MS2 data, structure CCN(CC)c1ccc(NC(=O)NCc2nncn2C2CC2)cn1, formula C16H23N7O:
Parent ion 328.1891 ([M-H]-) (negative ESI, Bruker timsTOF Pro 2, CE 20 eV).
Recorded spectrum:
high (>30%): 164.120 [C9H14N3-] | mid (5-30%): 135.079 / 163.062 [C7H7N4O-] / 328.190 [C16H22N7O-] | low (<5%): 120.058 [C6H6N3-]
